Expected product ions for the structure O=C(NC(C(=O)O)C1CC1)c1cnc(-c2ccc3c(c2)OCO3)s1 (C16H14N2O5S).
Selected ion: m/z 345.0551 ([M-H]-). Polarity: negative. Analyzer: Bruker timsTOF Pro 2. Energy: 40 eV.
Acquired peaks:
256.037 105
229.056 999
205.011 47
204.013 769 C10H6NO2S-
170.074 25
162.004 327
140.035 682 C6H6NO3-
111.028 82
